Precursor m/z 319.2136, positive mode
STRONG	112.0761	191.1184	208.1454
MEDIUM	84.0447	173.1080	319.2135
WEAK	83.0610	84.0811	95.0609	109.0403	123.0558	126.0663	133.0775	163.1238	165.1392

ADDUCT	[M+H]+
FORMULA	C17H26N4O2
PRECURSOR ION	C17H27N4O2+
FRAGMENTS	208.1454 C11H18N3O+, 191.1184 C11H15N2O+, 173.1080 C11H13N2+, 165.1392 C10H17N2+, 123.0558 C6H7N2O+, 112.0761 C6H10NO+, 84.0447 C4H6NO+
RDBE	7
NAME	3-cyclohexyl-N-(1-ethyl-5-oxopyrrolidin-3-yl)-1-methyl-1H-pyrazole-4-carboxamide
SMILES	CCN1CC(NC(=O)c2cn(C)nc2C2CCCCC2)CC1=O
INSTRUMENT	Bruker timsTOF Pro 2
COLLISION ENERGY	stepped 20/40/60 eV
CCS	185.8
